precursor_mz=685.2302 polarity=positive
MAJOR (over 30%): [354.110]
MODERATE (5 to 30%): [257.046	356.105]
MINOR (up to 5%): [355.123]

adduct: [2M+Na]+
neutral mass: 331.1200
formula: C16H18ClN5O
smiles: Cn1cnnc1CC1(O)CCCN(c2cc(Cl)ccc2C#N)C1
instrument: Bruker timsTOF Pro 2
collision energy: 20/40/60 eV combined
ccs: 254.7
